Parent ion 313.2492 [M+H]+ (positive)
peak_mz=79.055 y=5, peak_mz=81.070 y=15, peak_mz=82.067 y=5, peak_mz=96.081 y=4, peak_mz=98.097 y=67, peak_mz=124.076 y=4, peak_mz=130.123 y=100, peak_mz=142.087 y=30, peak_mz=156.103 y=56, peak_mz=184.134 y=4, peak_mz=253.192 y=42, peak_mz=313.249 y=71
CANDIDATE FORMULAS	C17H32N2O3 (+2.0 ppm), C15H29FN6 (-5.9 ppm), C10H29FN8O2 (+7.0 ppm), C12H30F2N6O (-9.6 ppm), C15H31F3N2O (+9.8 ppm); 6 CHNOPSFCl formulas within 10 ppm
FORMULA	C17H32N2O3
FRAGMENTS	253.192 C14H25N2O2+, 156.103 C8H14NO2+, 142.087 C7H12NO2+, 130.123 C7H16NO+, 98.097 C6H12N+
SMILES	COC1CN(C(=O)NC2CCC(OC(C)C)CC2)CCC1C
INSTRUMENT	Bruker timsTOF Pro 2
COLLISION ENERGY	20/40/60 eV combined
CCS	177.8
